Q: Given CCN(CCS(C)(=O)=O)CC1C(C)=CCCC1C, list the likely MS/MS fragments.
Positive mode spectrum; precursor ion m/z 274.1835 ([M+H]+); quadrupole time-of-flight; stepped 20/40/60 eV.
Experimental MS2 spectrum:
[274.184,100]
[180.175,9]
[164.074,5]
[152.074,8]
[123.117,29]
[95.086,6]
[93.070,2]
[81.070,40]
[79.055,13]
[77.039,4]
[72.081,3]
[67.055,2]
Ion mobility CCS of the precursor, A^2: 164.5
